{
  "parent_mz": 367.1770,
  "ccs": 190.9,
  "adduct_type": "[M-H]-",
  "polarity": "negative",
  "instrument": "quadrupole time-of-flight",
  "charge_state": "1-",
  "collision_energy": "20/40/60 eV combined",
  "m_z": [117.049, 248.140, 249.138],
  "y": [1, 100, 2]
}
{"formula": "C20H24N4O3", "groups": "amide; imide; alcohol; aniline nitrogen; urea; benzene ring; piperidine", "smiles": "O=C(CNc1ccccc1N1CCC(O)CC1)NC(=O)Nc1ccccc1"}
